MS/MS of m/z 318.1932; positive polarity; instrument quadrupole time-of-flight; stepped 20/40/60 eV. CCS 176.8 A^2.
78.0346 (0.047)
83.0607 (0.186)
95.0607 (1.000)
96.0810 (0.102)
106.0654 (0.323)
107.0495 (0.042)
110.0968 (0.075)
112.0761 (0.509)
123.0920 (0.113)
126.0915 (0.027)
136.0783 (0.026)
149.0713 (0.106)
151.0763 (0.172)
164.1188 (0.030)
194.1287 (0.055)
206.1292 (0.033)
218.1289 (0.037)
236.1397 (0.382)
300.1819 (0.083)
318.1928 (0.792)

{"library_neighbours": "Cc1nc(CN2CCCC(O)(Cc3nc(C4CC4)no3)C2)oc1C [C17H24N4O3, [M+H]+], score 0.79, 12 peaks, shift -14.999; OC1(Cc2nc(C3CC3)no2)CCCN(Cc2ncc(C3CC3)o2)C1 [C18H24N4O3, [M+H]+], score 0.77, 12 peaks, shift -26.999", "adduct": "[M+H]+", "neutral_mass": "317.1852", "candidate_formulas": "C16H23N5O2 (+2.4 ppm), C14H28N3O3P (-2.9 ppm), C15H28ClN3O2 (-3.4 ppm), C13H27ClF3N3 (+4.3 ppm), C11H23F4N5O (+6.5 ppm); 15 CHNOPSFCl formulas within 10 ppm", "formula": "C16H23N5O2", "precursor_ion": "C16H24N5O2+", "fragments": "236.1397 C12H18N3O2+; 112.0761 C6H10NO+; 106.0654 C7H8N+; 95.0607 C5H7N2+; 83.0607 C4H7N2+", "name": "3-[(3-cyclopropyl-1,2,4-oxadiazol-5-yl)methyl]-1-[(1-methyl-1H-imidazol-2-yl)methyl]piperidin-3-ol", "smiles": "Cn1ccnc1CN1CCCC(O)(Cc2nc(C3CC3)no2)C1"}
